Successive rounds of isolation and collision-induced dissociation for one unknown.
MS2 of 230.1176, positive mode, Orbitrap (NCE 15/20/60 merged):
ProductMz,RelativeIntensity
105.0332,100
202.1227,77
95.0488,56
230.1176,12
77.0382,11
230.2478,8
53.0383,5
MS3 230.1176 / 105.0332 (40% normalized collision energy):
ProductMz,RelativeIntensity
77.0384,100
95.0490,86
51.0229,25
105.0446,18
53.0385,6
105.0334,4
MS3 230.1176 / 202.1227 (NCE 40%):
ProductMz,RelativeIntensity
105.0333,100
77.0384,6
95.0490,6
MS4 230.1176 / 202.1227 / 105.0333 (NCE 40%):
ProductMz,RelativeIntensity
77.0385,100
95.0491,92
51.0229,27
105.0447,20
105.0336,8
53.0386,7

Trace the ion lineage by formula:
C14H16NO2+, minus C7H11NO gives C7H5O+
C14H16NO2+, minus CO gives C13H16NO+, minus C6H11N gives C7H5O+
1. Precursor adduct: [M+H-H2O]+
2. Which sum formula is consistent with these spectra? C14H17NO3
3. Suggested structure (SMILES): CC1(C(=O)O)CCCN(C(=O)c2ccccc2)C1
